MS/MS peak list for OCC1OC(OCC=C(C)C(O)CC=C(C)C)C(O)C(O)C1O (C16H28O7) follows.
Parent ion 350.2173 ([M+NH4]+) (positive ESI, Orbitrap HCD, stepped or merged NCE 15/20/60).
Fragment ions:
|idx|Peak m/z|Abund|
|---|---|---|
|1|153.1275|0.46|
|2|145.0497|0.13|
|3|135.1169|1.00|
|4|107.0854|0.19|
|5|93.0697|0.57|
|6|85.0281|0.21|
|7|69.0696|0.21|
|8|55.0541|0.12|
